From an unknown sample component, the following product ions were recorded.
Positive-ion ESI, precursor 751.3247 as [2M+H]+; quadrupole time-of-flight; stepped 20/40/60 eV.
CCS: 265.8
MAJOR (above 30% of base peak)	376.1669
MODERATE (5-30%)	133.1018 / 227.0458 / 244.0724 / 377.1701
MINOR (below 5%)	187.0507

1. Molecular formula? C22H21N3O3
2. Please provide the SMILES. c12ccccc1c1ncn(CC(=O)NC(C)c3ccc(CC)cc3)c(=O)c1o2
